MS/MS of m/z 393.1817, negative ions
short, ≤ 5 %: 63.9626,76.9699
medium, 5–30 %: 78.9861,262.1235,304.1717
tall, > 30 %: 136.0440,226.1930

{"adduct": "[M+HCOO]-", "neutral_mass": "348.1831", "formula": "C14H28N4O4S", "fragments": "304.1717 C13H26N3O3S-; 262.1235 C10H20N3O3S-; 226.1930 C12H24N3O-; 136.0440 C4H10NO2S-; 78.9861 CH3O2S-; 76.9699 CHO2S-; 63.9626 O2S-", "groups": "amide; sulfonamide; urea; piperidine", "smiles": "CS(=O)(=O)N(CCCNC(=O)C1CCCN(C(N)=O)C1)C(C)C", "instrument": "Bruker timsTOF Pro 2", "collision_energy": "40 eV", "ccs": "190.7"}
